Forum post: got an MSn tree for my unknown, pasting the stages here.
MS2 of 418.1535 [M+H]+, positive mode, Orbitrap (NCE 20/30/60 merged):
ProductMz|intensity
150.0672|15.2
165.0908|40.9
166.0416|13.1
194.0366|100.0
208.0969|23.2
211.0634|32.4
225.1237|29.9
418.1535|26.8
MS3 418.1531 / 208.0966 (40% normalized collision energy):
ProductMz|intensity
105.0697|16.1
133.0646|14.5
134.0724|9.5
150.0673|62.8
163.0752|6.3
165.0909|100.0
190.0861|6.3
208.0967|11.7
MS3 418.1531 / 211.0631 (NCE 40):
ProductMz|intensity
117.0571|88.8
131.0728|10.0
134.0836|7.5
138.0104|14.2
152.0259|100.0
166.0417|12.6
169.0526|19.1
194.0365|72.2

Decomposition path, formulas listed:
C21H25ClN3O4+, minus C10H11ClN2O gives C11H14NO3+
C21H25ClN3O4+, minus C11H13NO3 gives C10H12ClN2O+
1. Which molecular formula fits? C21H24ClN3O4
2. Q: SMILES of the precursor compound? COc1ccc(CCNC(=O)NC2CC(=O)N(c3ccc(Cl)cc3)C2)cc1OC
